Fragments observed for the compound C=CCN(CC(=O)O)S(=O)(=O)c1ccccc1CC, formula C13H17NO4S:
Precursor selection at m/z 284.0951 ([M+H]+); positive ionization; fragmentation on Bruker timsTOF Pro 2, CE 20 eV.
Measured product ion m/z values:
m/z|norm. int.|Ion
70.066|9|C4H8N+
77.039|3|C6H5+
79.055|2|C6H7+
103.055|4|C8H7+
105.070|100|C8H9+
114.055|4|C5H8NO2+
117.070|4|
145.102|11|
169.032|66|C8H9O2S+
196.043|12|C9H10NO2S+
198.059|18|C9H12NO2S+
238.090|63|C12H16NO2S+
256.100|2|C12H18NO3S+
